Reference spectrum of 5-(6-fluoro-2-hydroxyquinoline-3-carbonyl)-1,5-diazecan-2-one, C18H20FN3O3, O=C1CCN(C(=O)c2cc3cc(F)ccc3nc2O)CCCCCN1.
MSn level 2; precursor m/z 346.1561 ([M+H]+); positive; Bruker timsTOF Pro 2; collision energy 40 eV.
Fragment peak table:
moz = [84.046,86.097,98.097,134.041,140.108,146.041,162.036,189.047,190.031,208.042,219.057,275.120,292.147]
I = [4.4,16.9,20.6,8.4,4.1,3.5,3.1,12.4,100.0,2.7,3.5,2.9,2.1]
label = ["","","","C8H5FN+","C8H14NO+","C9H5FN+","C9H5FNO+","","C10H5FNO2+","","","",""]
CCS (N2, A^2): 176.5
